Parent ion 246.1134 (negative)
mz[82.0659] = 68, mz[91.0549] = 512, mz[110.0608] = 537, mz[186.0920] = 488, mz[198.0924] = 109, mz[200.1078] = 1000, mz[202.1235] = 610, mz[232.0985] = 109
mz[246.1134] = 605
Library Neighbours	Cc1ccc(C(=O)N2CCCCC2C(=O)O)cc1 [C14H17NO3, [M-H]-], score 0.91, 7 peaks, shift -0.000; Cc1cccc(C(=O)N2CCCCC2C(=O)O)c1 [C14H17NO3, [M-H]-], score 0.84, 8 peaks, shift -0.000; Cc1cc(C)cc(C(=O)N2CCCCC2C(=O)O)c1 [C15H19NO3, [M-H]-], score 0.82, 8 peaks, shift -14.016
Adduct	[M-H]-
Candidate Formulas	C12H19F2NS (+0.2 ppm), C14H17NO3 (-0.7 ppm), C9H18ClN5O (+2.8 ppm), C7H17N7OS (-3.5 ppm), C8H18N5O2P (+3.5 ppm); 6 CHNOPSFCl formulas within 5 ppm
Formula	C14H17NO3
Precursor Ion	C14H16NO3-
Fragments	232.0985 C13H14NO3-; 202.1235 C13H16NO-; 200.1078 C13H14NO-; 198.0924 C13H12NO-; 186.0920 C12H12NO-; 110.0608 C6H8NO-; 91.0549 C7H7-; 82.0659 C5H8N-
Smiles	Cc1ccccc1C(=O)N1CCCCC1C(=O)O
Name	1-(2-METHYLBENZOYL)PIPERIDINE-2-CARBOXYLIC ACID
Instrument	Orbitrap ID-X
Collision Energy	NCE 30
